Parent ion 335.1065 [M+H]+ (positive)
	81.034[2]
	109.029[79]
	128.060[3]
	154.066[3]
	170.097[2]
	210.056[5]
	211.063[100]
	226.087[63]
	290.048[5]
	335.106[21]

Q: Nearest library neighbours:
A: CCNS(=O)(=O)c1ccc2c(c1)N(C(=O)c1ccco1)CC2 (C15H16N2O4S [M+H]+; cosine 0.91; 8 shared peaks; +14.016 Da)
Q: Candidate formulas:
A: C16H18N2O4S (+1.5 ppm), C15H20ClFO5 (+2.7 ppm), C13H16F2N2O6 (+4.7 ppm); 85 CHNOPSFCl formulas within 10 ppm
Q: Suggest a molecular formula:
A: C16H18N2O4S
Q: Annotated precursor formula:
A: C16H19N2O4S+
Q: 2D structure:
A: CCNS(=O)(=O)c1ccc2c(c1)N(C(=O)c1occc1C)CC2
Q: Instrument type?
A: Bruker timsTOF Pro 2
Q: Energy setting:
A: stepped 20/40/60 eV
Q: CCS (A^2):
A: 175.4
